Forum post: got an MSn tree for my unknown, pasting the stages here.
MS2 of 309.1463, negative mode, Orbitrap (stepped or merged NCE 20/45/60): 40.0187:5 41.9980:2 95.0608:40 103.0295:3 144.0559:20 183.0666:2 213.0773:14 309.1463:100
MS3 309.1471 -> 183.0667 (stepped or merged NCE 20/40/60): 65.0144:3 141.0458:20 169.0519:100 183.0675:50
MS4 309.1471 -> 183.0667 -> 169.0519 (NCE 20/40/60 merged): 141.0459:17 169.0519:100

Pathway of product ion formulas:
C16H17N6O- -(C6H10N2O)-> C10H7N4- -(CH2)-> C9H5N4-
Adduct	[M-H]-
Formula	C16H18N6O
Smiles	c1c(-c2ccccn2)n[nH]c1C(=O)NCCn1nc(C)cc1C
